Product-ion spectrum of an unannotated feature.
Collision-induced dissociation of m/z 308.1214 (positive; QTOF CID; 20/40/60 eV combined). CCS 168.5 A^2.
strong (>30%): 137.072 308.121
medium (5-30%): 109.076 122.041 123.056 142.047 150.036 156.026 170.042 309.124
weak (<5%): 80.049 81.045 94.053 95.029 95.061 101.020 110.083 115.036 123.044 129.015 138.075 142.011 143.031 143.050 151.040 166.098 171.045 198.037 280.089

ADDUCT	[M+H]+
PRECURSOR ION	C15H16F2N3O2+
FORMULA	C15H15F2N3O2
RDBE	9
SMILES	CCc1cc(C(=O)N2CCOc3c2ccc(F)c3F)n(C)n1
NAME	4-(3-ethyl-1-methyl-1H-pyrazole-5-carbonyl)-7,8-difluoro-3,4-dihydro-2H-1,4-benzoxazine
